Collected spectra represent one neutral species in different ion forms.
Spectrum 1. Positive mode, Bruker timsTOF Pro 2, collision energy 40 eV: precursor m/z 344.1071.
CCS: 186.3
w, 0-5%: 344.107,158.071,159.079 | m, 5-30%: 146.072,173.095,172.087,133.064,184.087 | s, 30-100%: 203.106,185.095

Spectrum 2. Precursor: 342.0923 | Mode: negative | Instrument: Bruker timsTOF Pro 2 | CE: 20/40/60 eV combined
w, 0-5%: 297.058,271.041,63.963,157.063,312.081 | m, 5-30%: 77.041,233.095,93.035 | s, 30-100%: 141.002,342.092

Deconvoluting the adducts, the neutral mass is 343.0998 from 344.1071 as [M+H]+; 343.0996 from 342.0923 as [M-H]-.
Formula	C17H17N3O3S
Fragments	from the [M-H]- precursor, 141.002 C6H5O2S-; 77.041 C6H5-
Smiles	O=S(=O)(Nc1ccc2[nH]c(C3CCCO3)nc2c1)c1ccccc1
